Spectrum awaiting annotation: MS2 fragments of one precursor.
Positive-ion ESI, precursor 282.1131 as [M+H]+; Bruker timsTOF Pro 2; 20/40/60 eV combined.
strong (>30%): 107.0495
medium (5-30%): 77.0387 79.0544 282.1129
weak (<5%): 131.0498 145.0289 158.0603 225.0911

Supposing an [M+H]+ ion, M works out to 282.1131 - 1.0073 = 281.1058 Da.
Within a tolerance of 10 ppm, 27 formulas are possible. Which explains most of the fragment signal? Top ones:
C10H15N7OS -0.2 ppm, 100%
C14H16FNO4 -1.8 ppm, 100%
C17H15NO3 +2.2 ppm, 100%
Tie-break: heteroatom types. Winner C17H15NO3 (+2.2 ppm, RDBE 11); runner-up C10H15N7OS needs more element kinds.
How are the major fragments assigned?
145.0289 C9H5O2+, loss of C8H11NO
131.0498 C9H7O+, loss of C8H9NO2
107.0495 C7H7O+, loss of C10H9NO2
79.0544 C6H7+, loss of C11H9NO3
77.0387 C6H5+, loss of C11H11NO3; phenyl
Putative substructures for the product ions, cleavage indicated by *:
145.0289 *C(=O)c1cc2ccccc2o1
107.0495 *Cc1cccc(O)c1
79.0544 *c1cccc(*)c1
77.0387 *c1cccc(*)c1
Compound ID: N-[(3-hydroxyphenyl)methyl]-N-methyl-1-benzofuran-2-carboxamide; molecular formula C17H15NO3; SMILES CN(Cc1cccc(O)c1)C(=O)c1cc2ccccc2o1
Isomers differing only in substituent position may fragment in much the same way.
